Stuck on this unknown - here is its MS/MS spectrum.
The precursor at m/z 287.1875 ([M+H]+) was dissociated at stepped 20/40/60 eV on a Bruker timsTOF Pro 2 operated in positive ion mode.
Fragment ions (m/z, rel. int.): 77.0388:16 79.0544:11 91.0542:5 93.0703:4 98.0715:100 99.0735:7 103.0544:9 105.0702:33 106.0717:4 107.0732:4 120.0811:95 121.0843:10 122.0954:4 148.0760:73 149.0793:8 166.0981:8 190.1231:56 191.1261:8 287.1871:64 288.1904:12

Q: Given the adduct [M+H]+, what is the neutral mass? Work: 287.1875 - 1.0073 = 286.1802 Da.
Formula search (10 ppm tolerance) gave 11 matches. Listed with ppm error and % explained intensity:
C13H23FN4O2 -1.0 ppm, 59%
C14H27N2O2P -2.8 ppm, 36%
C16H22N4O +3.0 ppm, 89%
C9H19FN10 +8.4 ppm, 59%
C13H26N4OS -8.8 ppm, 59%
C16H22N4O is favoured by the fragmentation data (+3.0 ppm; RDBE 8).
Given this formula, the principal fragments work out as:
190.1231 C12H16NO+, loss of C4H7N3
148.0760 C9H10NO+, loss of C7H13N3
120.0811 C8H10N+, loss of C8H13N3O
105.0702 C8H9+, loss of C8H14N4O
98.0715 C4H8N3+, loss of C12H15NO
Substructures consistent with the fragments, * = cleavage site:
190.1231 *C(C)CC(=O)Nc1ccc(C)cc1C
148.0760 *C(=O)Nc1ccc(C)cc1C
120.0811 *Nc1ccc(C)cc1C
105.0702 *c1ccc(C)cc1C
Annotation: Cc1ccc(NC(=O)CC(C)n2nc(C)nc2C)c(C)c1, C16H22N4O
